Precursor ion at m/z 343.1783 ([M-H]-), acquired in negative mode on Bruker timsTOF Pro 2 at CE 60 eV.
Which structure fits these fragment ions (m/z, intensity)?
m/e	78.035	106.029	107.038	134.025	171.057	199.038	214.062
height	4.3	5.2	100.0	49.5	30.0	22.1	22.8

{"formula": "C18H24N4O3", "smiles": "CC(C)C(C)NC(=O)COc1ccc(NC(=O)c2cnn(C)c2)cc1"}
